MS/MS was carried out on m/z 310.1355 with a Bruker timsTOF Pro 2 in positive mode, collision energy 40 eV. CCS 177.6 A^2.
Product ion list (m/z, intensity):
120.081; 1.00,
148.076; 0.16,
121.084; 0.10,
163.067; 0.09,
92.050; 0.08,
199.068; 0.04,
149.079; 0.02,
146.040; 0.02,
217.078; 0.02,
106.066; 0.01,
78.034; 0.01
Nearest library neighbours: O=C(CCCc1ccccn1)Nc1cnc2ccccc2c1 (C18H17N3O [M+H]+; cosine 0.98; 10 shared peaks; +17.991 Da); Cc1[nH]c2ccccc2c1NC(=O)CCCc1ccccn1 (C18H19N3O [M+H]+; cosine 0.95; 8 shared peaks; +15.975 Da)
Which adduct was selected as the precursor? [M+H]+
Neutral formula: C18H16FN3O
What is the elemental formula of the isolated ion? C18H17FN3O+
What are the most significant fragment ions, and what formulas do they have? 199.068 C12H8FN2+; 163.067 C9H8FN2+; 148.076 C9H10NO+; 120.081 C8H10N+; 92.050 C6H6N+
Best-matching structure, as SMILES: O=C(CCCc1ccccn1)Nc1cnc2c(F)cccc2c1
